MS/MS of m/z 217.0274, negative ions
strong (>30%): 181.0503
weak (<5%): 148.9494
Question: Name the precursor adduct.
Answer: [M+Cl]-
Question: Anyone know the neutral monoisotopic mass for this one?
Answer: 182.0579
Question: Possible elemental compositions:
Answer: C9H10O4 (+0.5 ppm), C7H12F2OS (+1.7 ppm)
Question: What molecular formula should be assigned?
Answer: C9H10O4
Question: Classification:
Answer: Benzenoids > Benzene and substituted derivatives > Benzoic acids and derivatives
Question: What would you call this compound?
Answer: Ethyl 3,4-dihydroxybenzoate
Question: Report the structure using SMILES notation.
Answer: c1(O)ccc(C(=O)OCC)cc1O
Question: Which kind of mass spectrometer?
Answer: Orbitrap ID-X
Question: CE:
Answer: NCE 15%
